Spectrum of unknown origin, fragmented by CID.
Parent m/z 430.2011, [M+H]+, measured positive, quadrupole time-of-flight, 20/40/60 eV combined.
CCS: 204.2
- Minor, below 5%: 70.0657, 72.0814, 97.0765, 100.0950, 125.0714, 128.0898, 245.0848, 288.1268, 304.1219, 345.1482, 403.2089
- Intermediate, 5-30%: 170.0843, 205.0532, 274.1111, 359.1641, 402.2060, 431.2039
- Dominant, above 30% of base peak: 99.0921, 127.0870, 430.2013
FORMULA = C22H28ClN5O2
SMILES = CN1CCN(CC(=O)N2Cc3cnn(-c4ccccc4Cl)c3CC(C)(C)C2)CC1=O
